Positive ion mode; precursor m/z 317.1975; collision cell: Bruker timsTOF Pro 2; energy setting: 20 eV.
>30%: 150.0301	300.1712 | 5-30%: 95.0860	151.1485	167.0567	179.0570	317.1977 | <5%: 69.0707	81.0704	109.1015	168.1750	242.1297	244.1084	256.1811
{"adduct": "[M+H]+", "fragments": "300.1712 C17H22N3O2+, 150.0301 C6H4N3O2+, 95.0860 C7H11+", "formula": "C17H24N4O2", "smiles": "CC(C)C1N(C(=O)c2nccnc2C(N)=O)CC12CCCCC2"}
